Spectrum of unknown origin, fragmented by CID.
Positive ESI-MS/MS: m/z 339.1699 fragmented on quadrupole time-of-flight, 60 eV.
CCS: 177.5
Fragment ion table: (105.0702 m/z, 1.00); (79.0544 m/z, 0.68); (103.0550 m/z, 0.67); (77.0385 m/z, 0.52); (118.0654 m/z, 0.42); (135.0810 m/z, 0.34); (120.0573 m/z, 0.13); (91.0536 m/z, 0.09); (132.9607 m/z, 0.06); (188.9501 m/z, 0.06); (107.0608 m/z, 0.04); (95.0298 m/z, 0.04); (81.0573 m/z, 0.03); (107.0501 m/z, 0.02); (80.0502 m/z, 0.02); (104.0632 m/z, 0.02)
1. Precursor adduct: [M+H]+
2. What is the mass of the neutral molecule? 338.1630
3. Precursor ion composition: C20H23N2O3+
4. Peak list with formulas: 118.0654 C8H8N+; 105.0702 C8H9+; 103.0550 C8H7+; 79.0544 C6H7+; 77.0385 C6H5+
5. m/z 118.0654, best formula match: C8H8N+
6. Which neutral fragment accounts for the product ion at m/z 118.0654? C12H15NO3
7. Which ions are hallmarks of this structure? 91.0536 = benzyl/tropylium, 77.0385 = phenyl
8. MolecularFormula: C20H22N2O3
9. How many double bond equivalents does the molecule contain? 11
10. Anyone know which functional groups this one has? amide; methoxy; benzene ring
11. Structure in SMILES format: c1cccc2c1CC(C(=O)NC(C)c1ccccc1OC)N2C(C)=O
